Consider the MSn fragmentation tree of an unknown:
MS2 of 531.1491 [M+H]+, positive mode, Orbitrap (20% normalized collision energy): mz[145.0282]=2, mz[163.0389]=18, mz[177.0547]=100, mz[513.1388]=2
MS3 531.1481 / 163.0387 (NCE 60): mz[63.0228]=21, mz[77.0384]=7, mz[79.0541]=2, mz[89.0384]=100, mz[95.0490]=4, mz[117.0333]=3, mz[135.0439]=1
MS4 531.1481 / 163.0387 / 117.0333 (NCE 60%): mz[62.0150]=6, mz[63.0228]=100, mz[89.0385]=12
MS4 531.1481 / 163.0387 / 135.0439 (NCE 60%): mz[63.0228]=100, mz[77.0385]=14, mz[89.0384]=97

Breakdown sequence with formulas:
C26H27O12+, minus C17H20O9 gives C9H7O3+, minus CH2O2 gives C8H5O+
C26H27O12+, minus C17H20O9 gives C9H7O3+, minus CO gives C8H7O2+
Best-fit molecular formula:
C26H26O12
Structure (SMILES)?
COc1cc(C=CC(=O)OC2CC(O)(C(=O)O)CC(O)C2OC(=O)C=Cc2ccc(O)c(O)c2)ccc1O
Proper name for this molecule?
4-Caffeoyl-5-feruloylquinic acid
Which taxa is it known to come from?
Coffea canephora
